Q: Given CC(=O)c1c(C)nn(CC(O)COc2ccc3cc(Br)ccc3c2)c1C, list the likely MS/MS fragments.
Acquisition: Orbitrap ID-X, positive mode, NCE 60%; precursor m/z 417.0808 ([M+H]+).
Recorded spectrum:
97.0756 (0.24) C5H9N2+; 109.0756 (0.11) C6H9N2+; 151.0862 (0.65) C8H11N2O+; 153.1018 (0.14) C8H13N2O+; 177.1020 (0.19) C10H13N2O+; 181.0644 (0.18) C13H9O+;
182.0723 (0.11) C13H10O+; 195.1125 (1.00) C10H15N2O2+
